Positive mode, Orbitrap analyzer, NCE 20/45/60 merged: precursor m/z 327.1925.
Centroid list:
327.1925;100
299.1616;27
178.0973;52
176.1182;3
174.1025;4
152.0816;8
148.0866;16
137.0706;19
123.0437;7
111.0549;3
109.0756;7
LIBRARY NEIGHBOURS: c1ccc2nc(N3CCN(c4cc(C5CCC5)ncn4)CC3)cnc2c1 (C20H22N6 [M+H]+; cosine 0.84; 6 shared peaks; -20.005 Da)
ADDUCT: [M+H]+
CANDIDATE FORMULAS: C17H22N6O (-0.9 ppm), C14H31FN2OS2 (-2.9 ppm), C12H22F4N6 (+3.1 ppm); 16 CHNOPSFCl formulas within 5 ppm
FORMULA: C17H22N6O
NAME: 4-cyclobutyl-6-[4-(6-methoxypyrimidin-4-yl)piperazin-1-yl]pyrimidine
SMILES: COc1cc(N2CCN(c3cc(C4CCC4)ncn3)CC2)ncn1
